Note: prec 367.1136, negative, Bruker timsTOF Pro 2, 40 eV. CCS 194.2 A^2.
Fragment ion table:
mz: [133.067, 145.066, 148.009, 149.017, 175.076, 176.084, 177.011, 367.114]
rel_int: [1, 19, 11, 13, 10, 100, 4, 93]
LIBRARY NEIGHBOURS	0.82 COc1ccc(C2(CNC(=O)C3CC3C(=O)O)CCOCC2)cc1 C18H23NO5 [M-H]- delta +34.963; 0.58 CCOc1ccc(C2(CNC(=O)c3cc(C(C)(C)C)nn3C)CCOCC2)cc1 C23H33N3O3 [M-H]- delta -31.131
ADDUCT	[M-H]-
NEUTRAL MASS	368.1195
FORMULA	C20H20N2O3S
FRAGMENTS	177.011 C8H5N2OS-; 176.084 C11H12O2-; 175.076 C11H11O2-; 149.017 C7H5N2S-; 145.066 C10H9O-
SMILES	COc1ccc(C2(C(=O)Nc3nc4ccccc4s3)CCOCC2)cc1
NAME	N-(1,3-benzothiazol-2-yl)-4-(4-methoxyphenyl)oxane-4-carboxamide
